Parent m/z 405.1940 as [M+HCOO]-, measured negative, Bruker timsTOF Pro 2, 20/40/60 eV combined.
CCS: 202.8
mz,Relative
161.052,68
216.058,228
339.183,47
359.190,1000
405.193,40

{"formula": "C19H25FN4O2", "precursor_ion": "C20H26FN4O4-", "smiles": "CCCC1(CO)CCN(C(=O)NCc2ccc(-n3ccnc3)c(F)c2)C1"}
